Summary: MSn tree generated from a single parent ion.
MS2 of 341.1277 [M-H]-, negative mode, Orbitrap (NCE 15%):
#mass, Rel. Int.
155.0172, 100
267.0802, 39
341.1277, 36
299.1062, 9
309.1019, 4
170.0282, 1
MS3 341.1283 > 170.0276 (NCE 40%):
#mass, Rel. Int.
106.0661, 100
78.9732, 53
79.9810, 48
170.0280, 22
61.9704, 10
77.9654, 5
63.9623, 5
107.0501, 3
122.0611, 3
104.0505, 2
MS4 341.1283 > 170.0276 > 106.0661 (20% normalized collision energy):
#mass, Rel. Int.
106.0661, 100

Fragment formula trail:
C14H21N4O4S- -(C7H13N3O2)-> C7H8NO2S-
1. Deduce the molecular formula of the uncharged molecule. C14H22N4O4S
2. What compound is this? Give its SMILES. COC(=O)C(CCCN=C(N)N)NS(=O)(=O)c1ccc(C)cc1
3. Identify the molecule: Tame
